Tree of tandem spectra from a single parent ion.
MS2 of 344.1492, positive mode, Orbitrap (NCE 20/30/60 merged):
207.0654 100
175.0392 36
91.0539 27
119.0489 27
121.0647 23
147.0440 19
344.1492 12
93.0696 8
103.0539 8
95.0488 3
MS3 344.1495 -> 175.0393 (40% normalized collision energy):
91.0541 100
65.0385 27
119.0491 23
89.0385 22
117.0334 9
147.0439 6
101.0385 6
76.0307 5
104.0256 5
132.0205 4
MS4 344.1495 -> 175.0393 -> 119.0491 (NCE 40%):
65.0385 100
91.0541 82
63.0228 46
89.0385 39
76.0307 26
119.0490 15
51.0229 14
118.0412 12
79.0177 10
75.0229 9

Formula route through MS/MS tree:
C19H22NO5+ -(C9H15NO2)-> C10H7O3+ -(C2O2)-> C8H7O+
adduct: [M+H]+
formula: C19H21NO5
smiles: COc1cc(C=CC(=O)NCCc2ccc(O)cc2)cc(OC)c1O
name: N-Trans-Sinapoyltyramine
reported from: Raphanus sativus, Lindera glauca
